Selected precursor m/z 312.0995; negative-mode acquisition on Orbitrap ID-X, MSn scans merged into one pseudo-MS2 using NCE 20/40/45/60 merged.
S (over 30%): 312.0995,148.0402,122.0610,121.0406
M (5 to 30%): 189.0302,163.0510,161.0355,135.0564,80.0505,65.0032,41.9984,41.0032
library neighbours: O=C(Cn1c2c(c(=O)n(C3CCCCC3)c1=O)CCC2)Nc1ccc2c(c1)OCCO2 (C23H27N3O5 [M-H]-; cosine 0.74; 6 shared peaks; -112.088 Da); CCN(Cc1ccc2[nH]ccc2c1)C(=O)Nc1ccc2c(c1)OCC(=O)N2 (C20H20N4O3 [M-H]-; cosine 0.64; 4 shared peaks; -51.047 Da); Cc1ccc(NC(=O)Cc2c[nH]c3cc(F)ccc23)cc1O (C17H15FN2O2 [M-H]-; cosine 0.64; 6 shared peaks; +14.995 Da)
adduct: [M-H]-
formula: C16H15N3O4
smiles: Cc1cc(C)c(C(=O)Nc2ccc3c(c2)NC(=O)CO3)c(=O)[nH]1
